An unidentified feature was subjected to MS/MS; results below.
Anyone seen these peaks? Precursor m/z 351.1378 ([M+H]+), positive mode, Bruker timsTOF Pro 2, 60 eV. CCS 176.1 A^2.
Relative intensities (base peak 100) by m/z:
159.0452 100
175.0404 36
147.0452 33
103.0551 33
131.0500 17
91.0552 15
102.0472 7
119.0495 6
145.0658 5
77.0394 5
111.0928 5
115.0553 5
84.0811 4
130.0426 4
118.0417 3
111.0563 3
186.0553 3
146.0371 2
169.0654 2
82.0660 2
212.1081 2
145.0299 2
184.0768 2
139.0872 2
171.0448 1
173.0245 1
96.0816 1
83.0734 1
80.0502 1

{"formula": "C17H22N2O4S", "groups": "amide, secondary amine, benzene ring, piperidine, furan", "smiles": "O=S(C)(=O)Cc1c(C(=O)N2CCCC(NC)C2)oc2ccccc12"}
